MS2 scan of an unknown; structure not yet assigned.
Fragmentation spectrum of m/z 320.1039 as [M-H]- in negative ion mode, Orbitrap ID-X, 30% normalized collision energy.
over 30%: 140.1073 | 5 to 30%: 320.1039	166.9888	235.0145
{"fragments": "166.9888 C4H2F3N2S-, 140.1073 C8H14NO-", "formula": "C13H18F3N3OS", "groups": "amide; pyrrolidine; thiazole; trifluoromethyl", "smiles": "CC(C)(C)NC(=O)C1CCN(c2nc(C(F)(F)F)cs2)C1"}
